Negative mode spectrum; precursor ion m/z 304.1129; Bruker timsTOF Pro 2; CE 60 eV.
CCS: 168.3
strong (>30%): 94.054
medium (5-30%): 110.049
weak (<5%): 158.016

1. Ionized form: [M-H]-
2. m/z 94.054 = C5H6N2-
3. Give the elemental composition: C15H19N3O2S
4. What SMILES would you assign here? N1(S(=O)(=O)c2c(C)n[nH]c2C)CCCc2cc(C)ccc21
